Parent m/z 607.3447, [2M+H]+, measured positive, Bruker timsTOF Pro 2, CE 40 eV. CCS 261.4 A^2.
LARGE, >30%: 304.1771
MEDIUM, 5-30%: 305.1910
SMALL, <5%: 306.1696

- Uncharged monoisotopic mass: 303.1695
- Formula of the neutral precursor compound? C15H21N5O2
